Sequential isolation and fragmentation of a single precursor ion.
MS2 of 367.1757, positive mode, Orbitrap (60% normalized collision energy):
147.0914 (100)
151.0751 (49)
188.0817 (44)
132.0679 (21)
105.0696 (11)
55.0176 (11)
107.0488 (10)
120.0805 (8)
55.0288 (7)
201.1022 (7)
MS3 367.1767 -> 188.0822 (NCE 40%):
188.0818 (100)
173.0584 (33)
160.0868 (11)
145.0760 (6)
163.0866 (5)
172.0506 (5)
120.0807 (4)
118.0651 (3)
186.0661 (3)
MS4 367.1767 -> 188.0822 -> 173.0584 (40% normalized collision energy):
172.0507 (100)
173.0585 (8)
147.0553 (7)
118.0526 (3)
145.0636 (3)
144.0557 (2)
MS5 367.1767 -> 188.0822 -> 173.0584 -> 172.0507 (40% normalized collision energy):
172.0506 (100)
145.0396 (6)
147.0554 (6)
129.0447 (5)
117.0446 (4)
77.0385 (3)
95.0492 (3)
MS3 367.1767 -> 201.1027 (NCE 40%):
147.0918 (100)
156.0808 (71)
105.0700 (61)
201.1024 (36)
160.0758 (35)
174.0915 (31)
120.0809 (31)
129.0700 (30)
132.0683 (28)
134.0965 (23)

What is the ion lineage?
C20H23N4O3+ -(C10H13NO2)-> C10H10N3O+ -(CH3)-> C9H7N3O+ -(H)-> C9H6N3O+
ADDUCT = [M+H]+
FORMULA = C20H22N4O3
SMILES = COc1ccc(Cc2n[nH]c(Nc3cc(C)cc(C)c3)nc2=O)cc1OC
